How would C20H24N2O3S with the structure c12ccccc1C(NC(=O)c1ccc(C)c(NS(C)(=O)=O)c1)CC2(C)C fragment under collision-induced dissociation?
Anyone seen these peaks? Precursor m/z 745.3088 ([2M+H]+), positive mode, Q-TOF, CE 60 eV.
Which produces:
+++ (over 30%) at m/z 145.1018, 229.0644.
++ (5 to 30%) at m/z 186.0581.
+ (up to 5%) at m/z 91.0542, 211.0537.
